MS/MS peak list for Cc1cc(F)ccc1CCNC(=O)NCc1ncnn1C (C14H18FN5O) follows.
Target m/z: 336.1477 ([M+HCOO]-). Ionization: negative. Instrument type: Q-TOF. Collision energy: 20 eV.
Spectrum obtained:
Abundant (>30%): [154.0731]
Less abundant (5-30%): [154.0777 290.1412]
Ion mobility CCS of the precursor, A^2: 180.4
